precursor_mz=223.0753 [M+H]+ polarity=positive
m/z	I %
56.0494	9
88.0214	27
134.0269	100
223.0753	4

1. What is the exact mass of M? 222.0674
2. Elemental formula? C7H14N2O4S
3. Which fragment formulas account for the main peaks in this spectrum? 134.0269 C4H8NO2S+; 88.0214 C3H6NS+; 56.0494 C3H6N+
4. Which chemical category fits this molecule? Carboxylic acids and derivatives / Amino acids, peptides, and analogues
5. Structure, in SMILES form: NC(CCSCC(N)C(=O)O)C(=O)O
6. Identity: L-cystathionine
7. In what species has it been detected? Caenorhabditis elegans, Spinacia oleracea, Homo sapiens
8. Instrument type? Orbitrap ID-X
9. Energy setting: NCE 20%
